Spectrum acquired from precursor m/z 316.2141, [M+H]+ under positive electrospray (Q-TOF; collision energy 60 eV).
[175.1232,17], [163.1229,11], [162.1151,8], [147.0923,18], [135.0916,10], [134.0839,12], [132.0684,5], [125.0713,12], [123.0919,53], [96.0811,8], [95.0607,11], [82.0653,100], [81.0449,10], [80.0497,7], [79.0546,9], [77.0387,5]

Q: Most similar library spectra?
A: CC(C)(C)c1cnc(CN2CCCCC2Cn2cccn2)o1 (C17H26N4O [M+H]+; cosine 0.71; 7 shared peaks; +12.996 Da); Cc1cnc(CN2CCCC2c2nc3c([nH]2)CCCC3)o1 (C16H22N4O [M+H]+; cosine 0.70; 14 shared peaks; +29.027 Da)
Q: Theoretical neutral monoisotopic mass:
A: 315.2059
Q: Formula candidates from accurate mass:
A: C17H25N5O (+2.9 ppm), C11H27F2N5O3 (-4.4 ppm), C12H25F4N5 (+7.0 ppm); 10 CHNOPSFCl formulas within 10 ppm
Q: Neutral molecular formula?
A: C17H25N5O
Q: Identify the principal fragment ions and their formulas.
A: 175.1232 C11H15N2+; 147.0923 C9H11N2+; 134.0839 C8H10N2+; 123.0919 C7H11N2+; 82.0653 C5H8N+
Q: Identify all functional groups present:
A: tertiary amine, pyrrolidine, imidazole
Q: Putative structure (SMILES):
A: CCCc1nc(CN2CCCC2c2nc3c([nH]2)CCCC3)no1
